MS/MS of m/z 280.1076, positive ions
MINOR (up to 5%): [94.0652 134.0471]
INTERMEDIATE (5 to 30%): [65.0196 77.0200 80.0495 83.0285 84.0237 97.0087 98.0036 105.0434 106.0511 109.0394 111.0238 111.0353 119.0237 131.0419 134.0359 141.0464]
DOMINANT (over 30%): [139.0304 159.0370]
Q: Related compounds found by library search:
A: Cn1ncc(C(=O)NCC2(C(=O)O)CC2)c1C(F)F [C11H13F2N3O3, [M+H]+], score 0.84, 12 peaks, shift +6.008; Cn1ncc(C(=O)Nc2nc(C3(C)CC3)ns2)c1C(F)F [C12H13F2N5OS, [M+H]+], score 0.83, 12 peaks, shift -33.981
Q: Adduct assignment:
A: [M+H]+
Q: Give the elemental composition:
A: C11H13F4N3O
Q: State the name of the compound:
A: N-cyclopropyl-N-(2,2-difluoroethyl)-5-(difluoromethyl)-1-methyl-1H-pyrazole-4-carboxamide
Q: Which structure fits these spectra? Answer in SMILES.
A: Cn1ncc(C(=O)N(CC(F)F)C2CC2)c1C(F)F
Q: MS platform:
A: Bruker timsTOF Pro 2
Q: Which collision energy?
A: 60 eV
Q: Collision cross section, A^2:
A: 151.2
